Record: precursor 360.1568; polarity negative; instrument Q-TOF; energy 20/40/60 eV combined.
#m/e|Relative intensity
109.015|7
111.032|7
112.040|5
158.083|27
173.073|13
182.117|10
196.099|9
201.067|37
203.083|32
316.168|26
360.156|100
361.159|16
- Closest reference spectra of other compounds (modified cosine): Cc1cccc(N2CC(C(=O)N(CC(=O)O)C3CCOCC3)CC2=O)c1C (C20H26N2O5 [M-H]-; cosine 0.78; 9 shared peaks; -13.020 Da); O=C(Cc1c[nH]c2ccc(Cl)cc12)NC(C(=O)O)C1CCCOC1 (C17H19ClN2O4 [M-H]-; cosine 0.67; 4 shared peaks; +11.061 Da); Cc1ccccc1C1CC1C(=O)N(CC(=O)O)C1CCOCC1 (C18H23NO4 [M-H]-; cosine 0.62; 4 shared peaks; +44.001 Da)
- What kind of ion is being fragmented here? [M-H]-
- Which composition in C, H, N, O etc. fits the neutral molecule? C18H23N3O5
- SMILES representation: O=C(O)CN(C(=O)C1CC(=O)N(Cc2ccccn2)C1)C1CCOCC1
